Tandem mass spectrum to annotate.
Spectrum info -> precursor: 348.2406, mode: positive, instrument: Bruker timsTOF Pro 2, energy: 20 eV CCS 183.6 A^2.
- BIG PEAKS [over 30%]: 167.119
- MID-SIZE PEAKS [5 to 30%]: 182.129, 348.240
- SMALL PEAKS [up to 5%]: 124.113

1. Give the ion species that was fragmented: [M+H]+
2. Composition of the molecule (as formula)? C18H29N5O2
3. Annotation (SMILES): C=CCN1CCC(NC(=O)N2CCCC(Cc3nc(C)no3)C2)CC1
4. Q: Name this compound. 3-[(3-methyl-1,2,4-oxadiazol-5-yl)methyl]-N-[1-(prop-2-en-1-yl)piperidin-4-yl]piperidine-1-carboxamide
